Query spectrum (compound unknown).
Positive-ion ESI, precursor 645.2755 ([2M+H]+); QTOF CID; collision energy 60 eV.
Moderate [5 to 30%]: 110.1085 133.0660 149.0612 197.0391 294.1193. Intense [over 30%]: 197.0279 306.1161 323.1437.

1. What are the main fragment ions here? 306.1161 C16H20NO3S+; 197.0279 C9H9O3S+; 133.0660 C9H9O+
2. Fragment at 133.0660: C9H9O+
3. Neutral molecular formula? C16H22N2O3S
4. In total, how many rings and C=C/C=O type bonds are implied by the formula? 7
5. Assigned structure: O=S(=O)(c1ccc2c(c1)CCCO2)N1CCCC12CCNC2
